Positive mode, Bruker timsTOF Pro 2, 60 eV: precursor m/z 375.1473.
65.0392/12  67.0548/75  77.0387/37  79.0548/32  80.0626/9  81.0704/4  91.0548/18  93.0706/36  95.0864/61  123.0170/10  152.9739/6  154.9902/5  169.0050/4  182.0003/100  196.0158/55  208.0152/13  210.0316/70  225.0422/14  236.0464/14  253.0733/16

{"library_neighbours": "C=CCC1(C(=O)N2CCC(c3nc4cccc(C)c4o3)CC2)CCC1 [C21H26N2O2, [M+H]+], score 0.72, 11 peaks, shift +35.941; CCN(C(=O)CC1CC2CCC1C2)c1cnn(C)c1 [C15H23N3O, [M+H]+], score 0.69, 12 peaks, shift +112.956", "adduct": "[M+H]+", "formula": "C16H21F3N4OS", "smiles": "C=CCC(CC=C)C(=O)N1CCCN(c2nnc(C(F)(F)F)s2)CC1", "name": "2-(prop-2-en-1-yl)-1-{4-[5-(trifluoromethyl)-1,3,4-thiadiazol-2-yl]-1,4-diazepan-1-yl}pent-4-en-1-one"}
